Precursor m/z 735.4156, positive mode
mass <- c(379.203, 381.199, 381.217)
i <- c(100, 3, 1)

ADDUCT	[2M+Na]+
FORMULA	C18H32N2O3S
FRAGMENTS	379.203 C18H32N2NaO3S+
INSTRUMENT	Bruker timsTOF Pro 2
COLLISION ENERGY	60 eV
CCS	256.4
